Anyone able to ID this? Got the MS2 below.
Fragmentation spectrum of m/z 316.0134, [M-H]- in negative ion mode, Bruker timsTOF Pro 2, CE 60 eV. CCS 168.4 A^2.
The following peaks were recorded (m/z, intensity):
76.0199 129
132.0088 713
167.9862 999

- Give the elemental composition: C14H8ClN3O4
- Can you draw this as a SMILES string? O=c1oc2cc(Cl)ccc2n1Cc1nc(-c2ccco2)no1
